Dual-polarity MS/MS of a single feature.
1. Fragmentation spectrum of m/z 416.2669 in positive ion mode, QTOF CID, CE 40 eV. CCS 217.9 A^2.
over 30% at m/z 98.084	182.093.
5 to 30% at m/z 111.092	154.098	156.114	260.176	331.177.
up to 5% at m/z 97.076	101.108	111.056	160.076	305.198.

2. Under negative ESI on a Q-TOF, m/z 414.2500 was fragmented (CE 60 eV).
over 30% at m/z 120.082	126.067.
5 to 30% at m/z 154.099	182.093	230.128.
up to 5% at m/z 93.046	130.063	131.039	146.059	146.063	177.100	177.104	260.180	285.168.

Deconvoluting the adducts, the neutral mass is 415.2596 from 416.2669 as [M+H]+, 415.2573 from 414.2500 as [M-H]-.
Top-ranked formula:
C22H33N5O3
Assigned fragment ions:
from the [M-H]- precursor, 230.128 C13H16N3O-, 182.093 C8H12N3O2-, 154.099 C7H12N3O-, 126.067 C5H8N3O-, 120.082 C8H10N-
Please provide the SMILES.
Cc1cccc(NC(=O)CN2CCN(CC(=O)NC(=O)NC3CCCC3)CC2)c1C
